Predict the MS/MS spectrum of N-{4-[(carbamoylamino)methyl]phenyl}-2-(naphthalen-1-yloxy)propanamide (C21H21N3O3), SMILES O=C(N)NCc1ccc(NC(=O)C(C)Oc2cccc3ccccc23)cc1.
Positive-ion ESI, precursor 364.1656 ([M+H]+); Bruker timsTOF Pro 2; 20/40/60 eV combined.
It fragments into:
106.066|63.4 C7H8N+;
120.081|9.8 C8H10N+;
127.055|9.4 C10H7+;
128.062|23.0 C10H8+;
132.081|44.4 C9H10N+;
133.089|31.0 C9H11N+;
143.086|14.2 C11H11+;
152.063|9.7 C12H8+;
153.071|19.3 C12H9+;
160.076|19.7 C10H10NO+;
161.084|11.8 C10H11NO+;
171.081|100.0 C12H11O+;
199.076|25.2 C13H11O2+;
292.134|37.0 C19H18NO2+;
304.134|87.7 C20H18NO2+
CCS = 196.9
